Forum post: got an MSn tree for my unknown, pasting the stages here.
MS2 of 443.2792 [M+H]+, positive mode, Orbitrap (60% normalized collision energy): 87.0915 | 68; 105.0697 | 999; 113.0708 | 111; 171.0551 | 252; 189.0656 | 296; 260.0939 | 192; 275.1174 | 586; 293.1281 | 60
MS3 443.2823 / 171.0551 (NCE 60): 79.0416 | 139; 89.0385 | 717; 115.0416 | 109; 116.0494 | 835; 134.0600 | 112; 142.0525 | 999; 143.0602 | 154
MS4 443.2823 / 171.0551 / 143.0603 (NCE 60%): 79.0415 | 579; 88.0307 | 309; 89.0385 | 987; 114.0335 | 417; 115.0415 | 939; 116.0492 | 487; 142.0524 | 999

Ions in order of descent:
C28H35N4O+, minus C18H28N2 gives C10H7N2O+, minus CO gives C9H7N2+
Question: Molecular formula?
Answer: C28H34N4O
Question: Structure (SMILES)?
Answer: Cc1ccc(Cn2cc(-c3ccncc3)cc2C(=O)N2CCN(C3CCCCC3)CC2)cc1
Question: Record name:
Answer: 1-CYCLOHEXYL-4-{1-[(4-METHYLPHENYL)METHYL]-4-(PYRIDIN-4-YL)-1H-PYRROLE-2-CARBONYL}PIPERAZINE
